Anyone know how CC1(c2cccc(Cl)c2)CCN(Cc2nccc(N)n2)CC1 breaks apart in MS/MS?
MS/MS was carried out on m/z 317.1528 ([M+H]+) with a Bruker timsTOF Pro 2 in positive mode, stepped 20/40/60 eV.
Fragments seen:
mz,intensity
317.154,100
222.105,54
125.016,22
163.098,9
96.056,7
315.138,5
151.032,4
109.064,2
